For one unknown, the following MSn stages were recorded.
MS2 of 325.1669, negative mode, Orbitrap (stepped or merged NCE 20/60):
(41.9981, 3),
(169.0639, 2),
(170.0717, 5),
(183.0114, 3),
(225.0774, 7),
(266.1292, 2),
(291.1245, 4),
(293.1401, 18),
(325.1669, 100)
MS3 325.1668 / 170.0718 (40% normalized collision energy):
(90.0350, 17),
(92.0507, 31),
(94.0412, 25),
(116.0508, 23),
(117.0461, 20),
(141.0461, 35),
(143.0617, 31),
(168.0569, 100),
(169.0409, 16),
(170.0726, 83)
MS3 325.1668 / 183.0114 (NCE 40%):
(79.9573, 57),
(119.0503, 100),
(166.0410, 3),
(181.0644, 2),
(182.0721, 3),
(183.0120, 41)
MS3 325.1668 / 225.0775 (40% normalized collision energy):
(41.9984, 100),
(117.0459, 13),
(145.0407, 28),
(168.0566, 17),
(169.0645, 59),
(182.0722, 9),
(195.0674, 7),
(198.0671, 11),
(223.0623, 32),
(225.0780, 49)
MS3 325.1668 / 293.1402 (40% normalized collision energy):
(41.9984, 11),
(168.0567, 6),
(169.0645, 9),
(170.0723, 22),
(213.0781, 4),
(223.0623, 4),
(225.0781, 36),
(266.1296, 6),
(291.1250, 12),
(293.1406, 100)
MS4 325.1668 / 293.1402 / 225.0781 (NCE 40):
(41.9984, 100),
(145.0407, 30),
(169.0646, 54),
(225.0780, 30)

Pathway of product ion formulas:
C18H21N4O2-, minus C8H13NO2 gives C10H8N3-
C18H21N4O2-, minus C6H12O gives C12H9N4O-
C18H21N4O2-, minus CH4O gives C17H17N4O-, minus C5H8 gives C12H9N4O-
ADDUCT	[M-H]-
FORMULA	C18H22N4O2
SMILES	COC1(C)CCN(C(=O)c2cccc(Nc3cnccn3)c2)CC1
